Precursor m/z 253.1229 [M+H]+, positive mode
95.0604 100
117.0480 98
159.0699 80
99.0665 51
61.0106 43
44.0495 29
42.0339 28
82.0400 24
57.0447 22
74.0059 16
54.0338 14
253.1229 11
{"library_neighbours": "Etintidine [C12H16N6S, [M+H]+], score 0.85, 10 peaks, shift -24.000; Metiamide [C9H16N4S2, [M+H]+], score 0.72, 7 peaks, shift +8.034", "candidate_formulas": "C10H16N6S (-0.4 ppm), C9H18ClFN4O (+1.2 ppm), C12H19F3S (-1.3 ppm), C17H16O2 (+2.4 ppm), C7H14F2N6O2 (+3.9 ppm); 10 CHNOPSFCl formulas within 5 ppm", "formula": "C10H16N6S", "smiles": "CN=C(NC#N)NCCSCc1nc[nH]c1C", "name": "cimetidine", "instrument": "Orbitrap ID-X, MSn scans merged into one pseudo-MS2", "collision_energy": "stepped or merged NCE 20/30/40/60"}
